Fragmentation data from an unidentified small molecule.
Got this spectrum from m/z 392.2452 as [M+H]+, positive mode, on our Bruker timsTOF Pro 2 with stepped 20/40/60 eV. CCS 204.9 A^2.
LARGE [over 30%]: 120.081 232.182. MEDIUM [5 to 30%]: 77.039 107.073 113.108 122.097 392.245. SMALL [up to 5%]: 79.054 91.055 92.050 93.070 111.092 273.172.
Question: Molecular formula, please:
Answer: C23H29N5O
Question: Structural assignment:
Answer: Cc1ccc(-c2noc(C(C)N3CCN(Cc4ccc(C)nc4C)CC3)n2)cc1
Question: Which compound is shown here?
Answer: 1-[(2,6-dimethylpyridin-3-yl)methyl]-4-{1-[3-(4-methylphenyl)-1,2,4-oxadiazol-5-yl]ethyl}piperazine
